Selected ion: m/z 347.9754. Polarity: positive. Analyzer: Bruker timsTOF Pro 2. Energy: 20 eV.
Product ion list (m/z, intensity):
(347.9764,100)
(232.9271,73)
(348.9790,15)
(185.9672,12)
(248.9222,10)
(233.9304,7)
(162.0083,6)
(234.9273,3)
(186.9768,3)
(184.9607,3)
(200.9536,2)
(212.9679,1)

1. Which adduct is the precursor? [M+H]+
2. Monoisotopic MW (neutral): 346.9688
3. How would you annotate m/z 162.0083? C2H4N5O2S+
4. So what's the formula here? C9H10BrN5O3S
5. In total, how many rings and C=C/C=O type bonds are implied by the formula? 7
6. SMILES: COc1ccc(S(=O)(=O)Nc2nnn(C)n2)cc1Br
